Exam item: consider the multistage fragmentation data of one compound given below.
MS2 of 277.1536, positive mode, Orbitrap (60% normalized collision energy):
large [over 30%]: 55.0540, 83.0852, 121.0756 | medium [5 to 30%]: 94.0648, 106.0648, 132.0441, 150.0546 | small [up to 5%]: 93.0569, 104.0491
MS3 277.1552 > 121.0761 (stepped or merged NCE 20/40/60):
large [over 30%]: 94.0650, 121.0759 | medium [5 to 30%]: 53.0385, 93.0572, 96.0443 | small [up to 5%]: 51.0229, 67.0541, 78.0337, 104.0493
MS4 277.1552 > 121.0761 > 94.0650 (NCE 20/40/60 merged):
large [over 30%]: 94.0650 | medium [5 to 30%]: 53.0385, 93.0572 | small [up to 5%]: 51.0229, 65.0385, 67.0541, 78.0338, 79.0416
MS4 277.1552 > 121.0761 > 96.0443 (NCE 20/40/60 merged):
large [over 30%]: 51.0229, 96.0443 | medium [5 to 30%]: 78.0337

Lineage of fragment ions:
C15H21N2O3+ -(C8H12O3)-> C7H9N2+ -(CHN)-> C6H8N+
1. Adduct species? [M+H]+
2. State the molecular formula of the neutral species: C15H20N2O3
3. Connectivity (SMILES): O=C(NC(Cc1ccccn1)C(=O)O)C1CCCCC1
